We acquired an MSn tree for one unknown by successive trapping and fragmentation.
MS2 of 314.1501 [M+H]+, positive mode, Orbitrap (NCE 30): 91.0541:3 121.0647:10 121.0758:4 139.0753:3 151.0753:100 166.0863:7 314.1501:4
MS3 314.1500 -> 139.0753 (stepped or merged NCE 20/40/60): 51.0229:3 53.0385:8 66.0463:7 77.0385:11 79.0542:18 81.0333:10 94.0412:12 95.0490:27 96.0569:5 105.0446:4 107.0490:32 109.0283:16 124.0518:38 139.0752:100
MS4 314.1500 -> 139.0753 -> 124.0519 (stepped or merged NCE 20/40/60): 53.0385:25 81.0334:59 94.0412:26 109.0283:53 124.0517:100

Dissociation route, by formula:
C17H20N3O3+ -(C9H9N3O)-> C8H11O2+ -(CH3)-> C7H8O2+
What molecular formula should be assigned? C17H19N3O3
Please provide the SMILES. COc1ccc(CNC(=O)c2cc(C3CC3)ncn2)c(OC)c1
Known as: 6-Cyclopropyl-N-[(2,4-dimethoxyphenyl)methyl]pyrimidine-4-carboxamide
